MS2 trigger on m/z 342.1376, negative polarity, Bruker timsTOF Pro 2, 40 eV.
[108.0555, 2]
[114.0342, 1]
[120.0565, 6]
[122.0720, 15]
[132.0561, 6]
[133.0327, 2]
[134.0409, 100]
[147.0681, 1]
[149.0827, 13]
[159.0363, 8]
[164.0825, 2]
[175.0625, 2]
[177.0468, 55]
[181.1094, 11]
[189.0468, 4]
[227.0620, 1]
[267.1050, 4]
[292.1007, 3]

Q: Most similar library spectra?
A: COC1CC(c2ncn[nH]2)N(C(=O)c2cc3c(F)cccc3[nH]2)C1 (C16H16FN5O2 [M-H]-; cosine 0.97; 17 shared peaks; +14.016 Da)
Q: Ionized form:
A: [M-H]-
Q: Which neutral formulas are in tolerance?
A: C18H22N3O2P (-0.3 ppm), C17H18FN5O2 (+1.2 ppm), C13H23F2NO7 (+1.8 ppm); 48 CHNOPSFCl formulas within 10 ppm
Q: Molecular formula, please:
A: C17H18FN5O2
Q: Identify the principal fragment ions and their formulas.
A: 181.1094 C8H13N4O-; 177.0468 C9H6FN2O-; 149.0827 C7H9N4-; 134.0409 C8H5FN-; 122.0720 C6H8N3-
Q: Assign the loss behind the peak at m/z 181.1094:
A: C9H4FNO
Q: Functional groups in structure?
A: amide, methoxy, benzene ring, indole, pyrrolidine, aryl fluoride
Q: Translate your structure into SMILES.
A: COC1CC(c2nc(C)n[nH]2)N(C(=O)c2cc3cc(F)ccc3[nH]2)C1
